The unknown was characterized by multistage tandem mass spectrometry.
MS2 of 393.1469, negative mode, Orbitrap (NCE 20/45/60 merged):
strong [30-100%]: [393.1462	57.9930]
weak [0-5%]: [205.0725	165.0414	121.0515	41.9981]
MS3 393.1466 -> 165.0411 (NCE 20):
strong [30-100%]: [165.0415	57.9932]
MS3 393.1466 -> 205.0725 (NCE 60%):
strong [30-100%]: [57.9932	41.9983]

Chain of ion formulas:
C20H18FN6O2- -(C14H13FN2)-> C6H5N4O2-
C20H18FN6O2- -(C11H9FN2)-> C9H9N4O2-
{"adduct": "[M-H]-", "formula": "C20H19FN6O2", "class": "Haloquinolines", "name": "Nanatinostat", "smiles": "O=C(NO)c1cnc(N2CC3C(C2)C3NCc2ccc3cc(F)ccc3n2)nc1"}
